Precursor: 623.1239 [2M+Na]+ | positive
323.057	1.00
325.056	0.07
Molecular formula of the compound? C13H14ClFN2O3. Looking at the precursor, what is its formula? C26H28Cl2F2N4NaO6+. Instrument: Bruker timsTOF Pro 2. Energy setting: 60 eV. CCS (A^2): 233.7.
